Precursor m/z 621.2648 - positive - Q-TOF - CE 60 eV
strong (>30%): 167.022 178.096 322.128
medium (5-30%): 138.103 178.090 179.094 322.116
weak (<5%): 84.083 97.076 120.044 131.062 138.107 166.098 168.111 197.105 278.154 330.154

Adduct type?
[2M+Na]+
So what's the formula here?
C15H17N5O2
Detected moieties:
ester, benzene ring, pyrazole
SMILES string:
CCCn1c(C)nnc1COC(=O)c1cccc2cn[nH]c12
